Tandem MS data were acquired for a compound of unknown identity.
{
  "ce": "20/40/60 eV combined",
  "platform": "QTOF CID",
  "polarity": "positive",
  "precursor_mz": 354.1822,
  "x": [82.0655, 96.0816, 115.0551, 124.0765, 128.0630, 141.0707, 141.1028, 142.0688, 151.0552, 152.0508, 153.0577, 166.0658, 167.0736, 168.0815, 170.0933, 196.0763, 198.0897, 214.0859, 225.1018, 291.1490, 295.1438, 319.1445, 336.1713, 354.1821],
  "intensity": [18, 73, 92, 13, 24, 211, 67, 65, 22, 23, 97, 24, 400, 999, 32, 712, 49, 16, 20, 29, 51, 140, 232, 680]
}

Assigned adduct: [M+H]+. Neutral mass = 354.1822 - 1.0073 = 353.1749 Da.
Mass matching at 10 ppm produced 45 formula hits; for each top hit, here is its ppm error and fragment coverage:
C11H25FN7O3P +2.5 ppm, 81%
C20H23N3O3 +2.8 ppm, 94%
C18H20FN7 -4.2 ppm, 82%
C20H23F4N -4.9 ppm, 79%
C25H23NO -8.6 ppm, 79%
The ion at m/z 336.1713 discriminates the candidates: C20H23N3O3 gives C20H22N3O2+, while C18H20FN7 offers no subformula.
Most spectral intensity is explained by C20H23N3O3; it sits at +2.8 ppm with RDBE 11.
Product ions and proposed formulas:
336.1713 C20H22N3O2+, loss of water (H2O)
319.1445 C20H19N2O2+, loss of H5NO
196.0763 C13H10NO+, loss of C7H14N2O2
168.0815 C12H10N+, loss of C8H14N2O3
167.0736 C12H9N+, loss of C8H15N2O3
Assigned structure N1(C(=O)c2cncc(-c3ccc(C)cc3)c2)CCCC(O)(CC(N)=O)C1; molecular formula C20H23N3O3.
